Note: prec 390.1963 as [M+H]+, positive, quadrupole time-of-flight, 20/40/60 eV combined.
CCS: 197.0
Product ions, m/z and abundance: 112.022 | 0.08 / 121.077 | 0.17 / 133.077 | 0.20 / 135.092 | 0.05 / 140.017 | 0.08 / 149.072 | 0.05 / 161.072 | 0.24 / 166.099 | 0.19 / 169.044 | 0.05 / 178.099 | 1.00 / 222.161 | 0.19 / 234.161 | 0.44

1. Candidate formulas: C10H29FN9O2PS (+0.9 ppm), C19H27N5O2S (+1.2 ppm), C16H34ClFNO4P (-2.0 ppm), C12H32N5O5PS (+7.3 ppm); 77 CHNOPSFCl formulas within 10 ppm
2. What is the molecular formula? C19H27N5O2S
3. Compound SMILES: CCc1ncc(C(=O)NCC2CC(=O)N(C(C)(C)C)C2c2cnn(C)c2)s1
